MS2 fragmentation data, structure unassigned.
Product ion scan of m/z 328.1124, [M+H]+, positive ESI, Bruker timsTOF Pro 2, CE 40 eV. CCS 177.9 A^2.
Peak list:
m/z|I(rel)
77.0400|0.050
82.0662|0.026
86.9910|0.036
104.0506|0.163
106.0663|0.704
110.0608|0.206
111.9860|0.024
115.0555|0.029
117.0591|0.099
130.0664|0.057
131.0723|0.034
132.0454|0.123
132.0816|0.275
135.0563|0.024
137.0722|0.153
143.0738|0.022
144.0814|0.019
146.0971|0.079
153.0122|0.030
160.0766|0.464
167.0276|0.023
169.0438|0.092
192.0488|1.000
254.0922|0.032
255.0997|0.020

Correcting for [M+H]+, the parent compound comes out at 328.1124 - 1.0073 = 327.1051 Da.
Accurate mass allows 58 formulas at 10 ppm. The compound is C17H17N3O2S (+3.0 ppm, 11 rings plus double bonds).
Product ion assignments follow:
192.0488 C10H10NOS+, loss of C7H8N2O
160.0766 C10H10NO+, loss of C7H8N2OS
132.0816 C9H10N+, loss of C8H8N2O2S
106.0663 C7H8N+, loss of C10H10N2O2S
104.0506 C7H6N+, loss of C10H12N2O2S
Which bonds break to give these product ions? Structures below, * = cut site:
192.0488 *SC1CCN(c2ccccc2)C1=O
160.0766 *C1CCN(c2ccccc2)C1=O
106.0663 *CN(*)c1ccccc1
104.0506 *CN(*)c1ccccc1
The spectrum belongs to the C17H17N3O2S compound O=C1C(Sc2nc(=O)ccn2C2CC2)CCN1c1ccccc1.
